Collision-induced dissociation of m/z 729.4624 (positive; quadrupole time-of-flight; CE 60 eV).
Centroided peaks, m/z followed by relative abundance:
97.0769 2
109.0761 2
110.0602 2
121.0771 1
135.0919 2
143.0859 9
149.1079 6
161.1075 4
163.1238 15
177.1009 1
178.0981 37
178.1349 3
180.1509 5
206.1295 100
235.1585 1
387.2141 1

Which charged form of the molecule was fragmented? [2M+H]+. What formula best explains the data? C22H28N4O. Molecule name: N-{1H,1aH,2H,3H,7bH-cyclopropa[a]naphthalen-1-yl}-4-(1-ethyl-1H-pyrazol-4-yl)piperidine-1-carboxamide. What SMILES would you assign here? N(C(=O)N1CCC(c2cnn(CC)c2)CC1)C1C2CCc3ccccc3C21.
